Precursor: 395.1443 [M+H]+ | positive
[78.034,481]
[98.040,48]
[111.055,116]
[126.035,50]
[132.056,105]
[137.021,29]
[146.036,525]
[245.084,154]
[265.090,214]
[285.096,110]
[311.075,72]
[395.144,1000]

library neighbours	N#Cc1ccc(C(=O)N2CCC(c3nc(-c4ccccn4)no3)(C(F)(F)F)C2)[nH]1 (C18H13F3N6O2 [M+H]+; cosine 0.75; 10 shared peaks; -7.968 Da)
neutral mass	394.1365
candidate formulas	C17H17F3N6O2 (+1.3 ppm), C11H22ClF3N6O4 (+6.9 ppm), C23H23O4P (+9.2 ppm); 150 CHNOPSFCl formulas within 10 ppm
formula	C17H17F3N6O2
precursor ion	C17H18F3N6O2+
groups	nitrile, urea, pyridine, pyrrolidine, trifluoromethyl
smiles	N#CCCCNC(=O)N1CCC(c2nc(-c3ccccn3)no2)(C(F)(F)F)C1
instrument	Bruker timsTOF Pro 2
collision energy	20/40/60 eV combined
ccs	181.6
